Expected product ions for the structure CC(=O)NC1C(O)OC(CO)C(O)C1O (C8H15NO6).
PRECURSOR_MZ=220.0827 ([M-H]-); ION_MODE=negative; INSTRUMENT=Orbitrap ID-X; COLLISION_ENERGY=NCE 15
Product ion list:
big peaks, above 30% of base peak: 59.013, 89.024, 100.040, 101.024, 119.035
